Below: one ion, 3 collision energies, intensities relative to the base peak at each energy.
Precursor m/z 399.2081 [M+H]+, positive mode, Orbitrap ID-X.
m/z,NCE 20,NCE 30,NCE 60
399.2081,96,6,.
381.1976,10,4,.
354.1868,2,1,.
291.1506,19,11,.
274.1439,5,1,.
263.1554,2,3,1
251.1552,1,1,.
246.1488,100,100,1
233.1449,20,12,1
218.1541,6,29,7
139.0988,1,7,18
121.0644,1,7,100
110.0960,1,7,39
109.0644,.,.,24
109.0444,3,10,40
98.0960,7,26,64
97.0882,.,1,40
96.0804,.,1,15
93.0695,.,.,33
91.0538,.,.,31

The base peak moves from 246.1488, C15H20NO2+, at the lowest energy to 121.0644, C8H9O+, at the highest.
Molecular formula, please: C23H27FN2O3
Annotated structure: Cc1cccc(OCC(=O)N2CCCC(C)(C(=O)NCc3cccc(F)c3)C2)c1
Chemical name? N-[(3-FLUOROPHENYL)METHYL]-3-METHYL-1-[2-(3-METHYLPHENOXY)ACETYL]PIPERIDINE-3-CARBOXAMIDE
